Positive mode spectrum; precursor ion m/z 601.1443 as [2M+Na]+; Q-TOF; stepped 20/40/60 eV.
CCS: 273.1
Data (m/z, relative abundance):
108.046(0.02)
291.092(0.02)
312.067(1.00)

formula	C15H15NO3S
smiles	O=C(O)C1CCN(C(=O)Cc2csc3ccccc23)C1
